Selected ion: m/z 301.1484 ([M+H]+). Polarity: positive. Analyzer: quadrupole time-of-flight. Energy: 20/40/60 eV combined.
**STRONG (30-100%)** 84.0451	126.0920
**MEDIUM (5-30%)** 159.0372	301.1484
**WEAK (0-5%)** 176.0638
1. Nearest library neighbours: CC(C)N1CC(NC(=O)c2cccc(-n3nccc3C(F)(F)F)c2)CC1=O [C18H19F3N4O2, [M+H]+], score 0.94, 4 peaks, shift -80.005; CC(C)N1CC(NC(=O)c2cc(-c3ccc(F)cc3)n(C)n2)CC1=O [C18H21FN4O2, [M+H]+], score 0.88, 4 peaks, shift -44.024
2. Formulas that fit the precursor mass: C15H22ClFN2O (+2.2 ppm), C8H24N6O2S2 (+3.0 ppm), C13H18F2N4O2 (+4.5 ppm), C16H17FN4O (+8.3 ppm), C18H18F2N2 (-8.9 ppm); 30 CHNOPSFCl formulas within 10 ppm
3. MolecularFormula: C13H18F2N4O2
4. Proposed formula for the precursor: C13H19F2N4O2+
5. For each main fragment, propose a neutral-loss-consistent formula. 159.0372 C6H5F2N2O+; 126.0920 C7H12NO+; 84.0451 C4H6NO+
6. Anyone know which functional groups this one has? amide; lactam; pyrazole
7. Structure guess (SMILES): CC(C)N1CC(NC(=O)c2cc(C(F)F)n(C)n2)CC1=O
